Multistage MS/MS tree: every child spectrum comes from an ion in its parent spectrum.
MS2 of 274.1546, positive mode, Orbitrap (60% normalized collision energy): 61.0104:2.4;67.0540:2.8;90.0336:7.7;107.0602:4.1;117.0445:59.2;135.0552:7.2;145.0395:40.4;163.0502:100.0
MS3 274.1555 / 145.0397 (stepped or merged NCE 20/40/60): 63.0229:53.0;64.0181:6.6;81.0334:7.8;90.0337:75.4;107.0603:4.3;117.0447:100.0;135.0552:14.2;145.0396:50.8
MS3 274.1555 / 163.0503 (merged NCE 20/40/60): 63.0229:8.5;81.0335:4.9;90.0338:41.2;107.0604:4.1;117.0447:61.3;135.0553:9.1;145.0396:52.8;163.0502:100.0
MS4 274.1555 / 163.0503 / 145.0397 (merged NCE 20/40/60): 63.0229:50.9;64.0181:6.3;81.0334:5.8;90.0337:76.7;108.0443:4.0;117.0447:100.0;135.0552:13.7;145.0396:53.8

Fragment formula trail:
C15H20N3O2+, minus C7H15NO gives C8H5N2O+
State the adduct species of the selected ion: [M+H]+. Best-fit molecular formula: C15H19N3O2. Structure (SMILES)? O=C(NCC(O)C1CCCC1)c1cc2cccnc2[nH]1.
